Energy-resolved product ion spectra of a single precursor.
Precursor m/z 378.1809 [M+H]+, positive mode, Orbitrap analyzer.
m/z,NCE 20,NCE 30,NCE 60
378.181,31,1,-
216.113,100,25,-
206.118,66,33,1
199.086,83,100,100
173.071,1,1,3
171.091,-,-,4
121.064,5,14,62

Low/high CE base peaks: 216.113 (C12H14N3O+) / 199.086 (C12H11N2O+).
- Which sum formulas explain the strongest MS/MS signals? 216.113 C12H14N3O+, 206.118 C12H16NO2+, 199.086 C12H11N2O+, 121.064 C8H9O+
- Molecular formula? C22H23N3O3
- Which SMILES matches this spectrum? c1(CCC(=O)NCCn2nc(-c3ccccc3)ccc2=O)ccc(OC)cc1
